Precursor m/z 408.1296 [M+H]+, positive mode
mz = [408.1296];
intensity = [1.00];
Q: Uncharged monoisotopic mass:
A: 407.1228
Q: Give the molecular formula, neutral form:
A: C18H19F2N5O2S
Q: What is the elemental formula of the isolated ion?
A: C18H20F2N5O2S+
Q: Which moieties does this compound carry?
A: benzene ring, piperazine, thiazole, pyrimidine
Q: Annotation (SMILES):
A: CCOc1cccc2sc(N3CCN(c4nc(C(F)F)cc(=O)[nH]4)CC3)nc12
Q: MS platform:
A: Orbitrap ID-X
Q: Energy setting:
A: 20% (normalized)
